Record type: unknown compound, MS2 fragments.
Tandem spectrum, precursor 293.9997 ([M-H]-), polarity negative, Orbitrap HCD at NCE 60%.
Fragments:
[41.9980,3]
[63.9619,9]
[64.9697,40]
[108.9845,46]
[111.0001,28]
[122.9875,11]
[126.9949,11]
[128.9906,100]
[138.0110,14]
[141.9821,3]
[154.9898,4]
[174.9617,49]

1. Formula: C10H11ClFNO4S
2. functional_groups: carboxylic acid; sulfonamide; benzene ring; aryl fluoride; aryl chloride
3. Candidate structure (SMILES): c1cc(S(=O)(=O)N(C)CCC(=O)O)c(F)cc1Cl
